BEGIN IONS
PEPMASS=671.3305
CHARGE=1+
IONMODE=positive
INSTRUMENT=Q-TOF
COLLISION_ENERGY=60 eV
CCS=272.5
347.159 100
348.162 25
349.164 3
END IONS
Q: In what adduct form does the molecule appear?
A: [2M+Na]+
Q: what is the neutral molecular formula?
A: C17H20N6O
Q: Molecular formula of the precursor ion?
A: C34H40N12NaO2+
Q: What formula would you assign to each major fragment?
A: 347.159 C17H20N6NaO+
